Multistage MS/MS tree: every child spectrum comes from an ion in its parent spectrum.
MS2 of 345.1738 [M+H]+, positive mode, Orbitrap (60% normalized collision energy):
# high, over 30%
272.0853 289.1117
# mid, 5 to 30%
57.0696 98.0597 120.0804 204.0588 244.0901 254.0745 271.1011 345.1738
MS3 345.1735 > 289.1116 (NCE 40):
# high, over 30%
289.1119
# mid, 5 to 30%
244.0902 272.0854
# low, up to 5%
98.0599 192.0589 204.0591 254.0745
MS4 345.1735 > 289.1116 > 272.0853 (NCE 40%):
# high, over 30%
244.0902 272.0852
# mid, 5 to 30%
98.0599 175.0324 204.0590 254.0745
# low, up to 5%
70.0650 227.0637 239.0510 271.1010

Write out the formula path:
C18H25N4OS+ -(C4H8)-> C14H17N4OS+ -(H3N)-> C14H14N3OS+
FORMULA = C18H24N4OS
SMILES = CC(C)(C)NC(=O)C1CCN(c2ncnc3sc4c(c23)CCC4)C1
